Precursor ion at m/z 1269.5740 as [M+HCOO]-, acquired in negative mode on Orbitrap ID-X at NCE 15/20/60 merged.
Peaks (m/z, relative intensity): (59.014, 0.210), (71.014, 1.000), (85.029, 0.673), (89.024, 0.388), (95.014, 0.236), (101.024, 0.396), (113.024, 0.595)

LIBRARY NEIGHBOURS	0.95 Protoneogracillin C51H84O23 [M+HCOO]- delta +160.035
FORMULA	C57H92O28
FRAGMENTS	113.024 C5H5O3-; 101.024 C4H5O3-; 89.024 C3H5O3-; 85.029 C4H5O2-; 71.014 C3H3O2-
DIAGNOSTIC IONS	113.024 = hexuronic-acid or hexose ring fragment, 59.014 = acetate or sugar cross-ring ion
CLASS	Lipids and lipid-like molecules > Steroids and steroid derivatives > Steroidal glycosides
NP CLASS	Terpenoids > Steroids
SMILES	CC1OC(OC2C(CO)OC(OC3CCC4(C)C(=CCC5C4CCC4(C)C5CC5OC6(CCC(C)(COC7OC(CO)C(O)C(O)C7O)O6)C(C)C54)C3)C(OC3OC(CO)C(O)C(OC4OC(CO)C(O)C(O)C4O)C3O)C2O)C(O)C(O)C1O
MAIN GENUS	Avena
